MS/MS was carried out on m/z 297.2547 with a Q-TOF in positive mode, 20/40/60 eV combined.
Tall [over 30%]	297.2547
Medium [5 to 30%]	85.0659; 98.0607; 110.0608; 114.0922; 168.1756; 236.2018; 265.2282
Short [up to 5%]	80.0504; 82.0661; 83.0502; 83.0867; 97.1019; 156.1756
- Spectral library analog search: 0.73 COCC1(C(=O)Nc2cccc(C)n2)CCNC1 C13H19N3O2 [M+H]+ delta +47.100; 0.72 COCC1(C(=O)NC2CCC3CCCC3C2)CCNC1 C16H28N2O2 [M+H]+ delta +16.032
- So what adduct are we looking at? [M+H]+
- Formula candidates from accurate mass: C17H32N2O2 (+3.5 ppm), C12H30F2N6 (-8.7 ppm), C10H29FN8O (+8.7 ppm)
- Which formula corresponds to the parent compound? C17H32N2O2
- Assign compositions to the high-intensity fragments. 265.2282 C16H29N2O+; 236.2018 C15H26NO+; 98.0607 C5H8NO+
- Which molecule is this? N-(4-cyclohexylbutan-2-yl)-4-methoxypiperidine-4-carboxamide
- Translate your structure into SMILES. C1CC(OC)(C(=O)NC(C)CCC2CCCCC2)CCN1
